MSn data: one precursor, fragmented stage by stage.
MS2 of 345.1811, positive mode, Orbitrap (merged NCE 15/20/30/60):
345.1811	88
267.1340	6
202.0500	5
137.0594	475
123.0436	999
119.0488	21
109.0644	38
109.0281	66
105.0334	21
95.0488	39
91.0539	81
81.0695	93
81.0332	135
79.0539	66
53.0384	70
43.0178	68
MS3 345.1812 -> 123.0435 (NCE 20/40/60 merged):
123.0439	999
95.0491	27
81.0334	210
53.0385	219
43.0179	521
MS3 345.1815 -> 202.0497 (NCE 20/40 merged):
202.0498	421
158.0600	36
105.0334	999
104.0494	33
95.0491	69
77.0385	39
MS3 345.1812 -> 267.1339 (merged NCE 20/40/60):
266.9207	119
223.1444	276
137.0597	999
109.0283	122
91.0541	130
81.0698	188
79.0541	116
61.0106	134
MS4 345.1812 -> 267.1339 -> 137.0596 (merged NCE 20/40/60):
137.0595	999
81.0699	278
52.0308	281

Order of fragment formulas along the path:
C19H25N2O4+ -(C12H18N2O2)-> C7H7O2+
C19H25N2O4+ -(C8H17NO)-> C11H8NO3+
1. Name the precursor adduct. [M+H]+
2. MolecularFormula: C19H24N2O4
3. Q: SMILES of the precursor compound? CCCc1occc1C(=O)N1CCN(C(=O)c2cc(C)oc2C)CC1
